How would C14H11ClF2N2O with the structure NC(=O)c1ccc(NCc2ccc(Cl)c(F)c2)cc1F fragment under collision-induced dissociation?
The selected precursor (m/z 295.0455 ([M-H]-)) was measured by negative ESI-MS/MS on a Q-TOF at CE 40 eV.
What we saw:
masses = { 108.9851,116.0140,118.0297,128.9913,138.0356,246.0123 };
heights = { 1.00,0.11,0.25,0.82,0.06,0.03 };
CCS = 163.6
